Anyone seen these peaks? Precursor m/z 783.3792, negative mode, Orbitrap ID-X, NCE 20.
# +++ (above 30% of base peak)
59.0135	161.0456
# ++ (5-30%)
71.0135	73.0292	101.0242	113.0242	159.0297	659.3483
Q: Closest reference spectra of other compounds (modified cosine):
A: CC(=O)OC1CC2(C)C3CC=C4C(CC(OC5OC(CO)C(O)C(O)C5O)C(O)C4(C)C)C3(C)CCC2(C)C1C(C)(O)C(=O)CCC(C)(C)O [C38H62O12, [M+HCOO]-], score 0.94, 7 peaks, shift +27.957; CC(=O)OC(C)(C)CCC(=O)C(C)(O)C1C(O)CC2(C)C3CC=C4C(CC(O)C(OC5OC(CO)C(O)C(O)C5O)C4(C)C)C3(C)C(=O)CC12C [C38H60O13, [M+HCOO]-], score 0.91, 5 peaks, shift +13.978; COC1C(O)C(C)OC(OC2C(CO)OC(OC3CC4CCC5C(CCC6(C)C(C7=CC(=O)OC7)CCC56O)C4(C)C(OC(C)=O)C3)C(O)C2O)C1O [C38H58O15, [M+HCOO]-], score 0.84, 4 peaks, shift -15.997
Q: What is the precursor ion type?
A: [M+HCOO]-
Q: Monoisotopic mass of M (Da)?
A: 738.3827
Q: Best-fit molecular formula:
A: C38H58O14
Q: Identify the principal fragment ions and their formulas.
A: 161.0456 C6H9O5-; 101.0242 C4H5O3-; 59.0135 C2H3O2-
Q: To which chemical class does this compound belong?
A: Steroid lactones
Q: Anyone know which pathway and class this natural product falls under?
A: Terpenoids; Steroids
Q: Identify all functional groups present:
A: ester, lactone, alcohol, methoxy, glycoside, steroid-type tetracycle
Q: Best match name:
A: Urechitoxin
Q: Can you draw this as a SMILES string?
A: COC1CC(OC2CCC3(C)C(CCC4C3CCC3(C)C(C5=CC(=O)OC5)C(OC(C)=O)CC43O)C2)OC(C)C1OC1OC(CO)C(O)C(O)C1O
Q: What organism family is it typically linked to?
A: Apocynaceae
